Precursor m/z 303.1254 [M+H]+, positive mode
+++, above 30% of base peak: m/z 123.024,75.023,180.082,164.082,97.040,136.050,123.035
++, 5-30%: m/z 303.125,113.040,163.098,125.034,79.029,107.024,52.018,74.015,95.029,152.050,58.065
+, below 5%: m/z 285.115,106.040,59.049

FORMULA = C15H15FN4O2
SMILES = O=C(NCCCNC(=O)c1ccccc1F)c1cnccn1
INSTRUMENT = Orbitrap ID-X, MSn scans merged into one pseudo-MS2
COLLISION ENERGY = stepped or merged NCE 20/30/40/60
